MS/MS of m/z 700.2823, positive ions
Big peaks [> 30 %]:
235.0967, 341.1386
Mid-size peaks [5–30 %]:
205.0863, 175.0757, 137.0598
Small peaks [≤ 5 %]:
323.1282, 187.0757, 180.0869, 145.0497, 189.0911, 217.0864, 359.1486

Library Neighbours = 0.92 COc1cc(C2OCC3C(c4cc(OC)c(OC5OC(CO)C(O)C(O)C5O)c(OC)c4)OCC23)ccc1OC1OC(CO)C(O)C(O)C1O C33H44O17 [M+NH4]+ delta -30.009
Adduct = [M+NH4]+
Formula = C32H42O16
Name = Pinoresinol diglucoside
Smiles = COc1cc(C2OCC3C(c4ccc(OC5OC(CO)C(O)C(O)C5O)c(OC)c4)OCC23)ccc1OC1OC(CO)C(O)C(O)C1O
Instrument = Orbitrap ID-X
Collision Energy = NCE 15
